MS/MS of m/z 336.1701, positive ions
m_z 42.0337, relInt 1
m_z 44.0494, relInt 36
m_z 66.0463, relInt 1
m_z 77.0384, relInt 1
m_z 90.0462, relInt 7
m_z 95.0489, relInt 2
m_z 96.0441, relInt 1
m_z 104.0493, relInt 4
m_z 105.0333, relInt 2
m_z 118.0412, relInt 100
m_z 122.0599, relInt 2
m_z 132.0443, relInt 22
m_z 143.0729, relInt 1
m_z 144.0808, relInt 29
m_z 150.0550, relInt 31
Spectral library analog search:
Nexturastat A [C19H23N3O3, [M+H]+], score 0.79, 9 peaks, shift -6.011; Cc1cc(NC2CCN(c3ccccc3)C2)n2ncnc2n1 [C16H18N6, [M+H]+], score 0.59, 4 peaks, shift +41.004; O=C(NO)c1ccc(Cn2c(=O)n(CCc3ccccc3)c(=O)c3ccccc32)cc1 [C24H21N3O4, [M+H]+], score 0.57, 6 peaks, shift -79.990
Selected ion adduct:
[M+H]+
Give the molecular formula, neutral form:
C20H21N3O2
Main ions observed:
150.0550 C8H8NO2+, 144.0808 C10H10N+, 132.0443 C8H6NO+, 118.0412 C8H6O+, 44.0494 C2H6N+
How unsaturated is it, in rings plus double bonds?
12
Which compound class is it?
Indoles and derivatives / N-alkylindoles
Present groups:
amide, tertiary amine, benzene ring, indole
Candidate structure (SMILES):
CN1CCc2c(c3ccccc3n2Cc2ccc(C(=O)NO)cc2)C1
Chemical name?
Tubastatin A
Instrument:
Orbitrap ID-X
Energy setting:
NCE 60%
